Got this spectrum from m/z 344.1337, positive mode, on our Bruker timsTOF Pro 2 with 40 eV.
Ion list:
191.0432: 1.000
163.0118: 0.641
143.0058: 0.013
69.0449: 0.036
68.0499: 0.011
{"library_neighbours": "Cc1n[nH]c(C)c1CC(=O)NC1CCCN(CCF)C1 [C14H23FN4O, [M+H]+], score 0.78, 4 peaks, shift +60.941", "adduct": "[M+H]+", "candidate_formulas": "C13H23F2NO5S (-0.2 ppm), C9H19F6N5S (-0.3 ppm), C11H26ClN5OS2 (-0.9 ppm), C14H16F3N5O2 (+2.4 ppm), C10H23Cl2N7O2 (-7.6 ppm); 59 CHNOPSFCl formulas within 10 ppm", "formula": "C14H16F3N5O2", "precursor_ion": "C14H17F3N5O2+", "fragments": "191.0432 C7H6F3N2O+, 163.0118 C5H2F3N2O+, 69.0449 C3H5N2+", "smiles": "CCn1cc(C(=O)NC2CC(O)C2n2cccn2)c(C(F)(F)F)n1", "name": "1-ethyl-N-[(1S,2R,3R)-3-hydroxy-2-(1H-pyrazol-1-yl)cyclobutyl]-3-(trifluoromethyl)-1H-pyrazole-4-carboxamide"}
